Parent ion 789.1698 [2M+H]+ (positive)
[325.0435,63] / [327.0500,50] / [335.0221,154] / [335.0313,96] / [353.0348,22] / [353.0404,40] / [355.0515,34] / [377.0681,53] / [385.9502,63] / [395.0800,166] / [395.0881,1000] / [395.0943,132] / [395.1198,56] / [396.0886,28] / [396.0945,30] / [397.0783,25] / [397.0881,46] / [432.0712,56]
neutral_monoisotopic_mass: 394.0810. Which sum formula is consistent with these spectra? C15H17F3N2O5S. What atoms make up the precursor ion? C30H35F6N4O10S2+. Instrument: Bruker timsTOF Pro 2. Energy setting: 40 eV. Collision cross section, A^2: 248.0.
